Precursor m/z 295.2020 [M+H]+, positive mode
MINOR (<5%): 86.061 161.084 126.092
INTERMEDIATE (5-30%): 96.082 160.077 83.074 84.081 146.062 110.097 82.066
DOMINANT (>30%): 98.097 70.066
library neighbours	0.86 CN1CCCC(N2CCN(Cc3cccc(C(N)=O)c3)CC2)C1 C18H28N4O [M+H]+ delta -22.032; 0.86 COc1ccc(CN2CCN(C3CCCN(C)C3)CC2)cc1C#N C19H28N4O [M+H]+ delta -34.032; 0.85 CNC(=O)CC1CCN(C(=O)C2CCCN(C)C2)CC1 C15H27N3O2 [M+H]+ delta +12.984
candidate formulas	C16H26N2O3 (+1.3 ppm), C10H27N6O2P (+4.8 ppm), C15H31ClO3 (-4.9 ppm); 13 CHNOPSFCl formulas within 10 ppm
formula	C16H26N2O3
diagnostic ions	84.081 = tetrahydropyridinium (piperidine type)
smiles	COCC(O)CN1CCC(Nc2cccc(OC)c2)CC1
instrument	Bruker timsTOF Pro 2
collision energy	60 eV
ccs	175.6
